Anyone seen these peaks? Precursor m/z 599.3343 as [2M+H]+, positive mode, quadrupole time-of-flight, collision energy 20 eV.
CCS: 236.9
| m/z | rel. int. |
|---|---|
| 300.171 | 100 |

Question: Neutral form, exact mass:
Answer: 299.1634
Question: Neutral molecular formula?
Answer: C17H21N3O2
Question: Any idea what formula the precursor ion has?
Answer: C34H43N6O4+
Question: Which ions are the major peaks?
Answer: 300.171 C17H22N3O2+
